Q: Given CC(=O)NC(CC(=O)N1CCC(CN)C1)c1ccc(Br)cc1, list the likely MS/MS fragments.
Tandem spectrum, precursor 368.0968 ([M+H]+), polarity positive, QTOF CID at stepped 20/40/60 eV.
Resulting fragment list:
101.1078	54 C5H13N2+
127.0873	55 C6H11N2O+
180.9651	29 C8H6Br+
183.9761	93 C7H7BrN+
208.9604	78 C9H6BrO+
225.9868	27 C9H9BrNO+
309.0604	51 C14H18BrN2O+
368.0974	100 C16H23BrN3O2+
Ion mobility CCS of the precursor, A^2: 182.1
